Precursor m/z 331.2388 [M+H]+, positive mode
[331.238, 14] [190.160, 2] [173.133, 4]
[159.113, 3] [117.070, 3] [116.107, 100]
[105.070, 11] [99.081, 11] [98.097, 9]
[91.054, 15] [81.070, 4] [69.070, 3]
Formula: C20H30N2O2
Rdbe: 7
Smiles: C(CC1CCOC1)NC(=O)NC(C)C1(c2ccccc2)CCCC1
Name: 3-[2-(oxolan-3-yl)ethyl]-1-[1-(1-phenylcyclopentyl)ethyl]urea
Instrument: Bruker timsTOF Pro 2
Collision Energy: stepped 20/40/60 eV
Ccs: 179.1
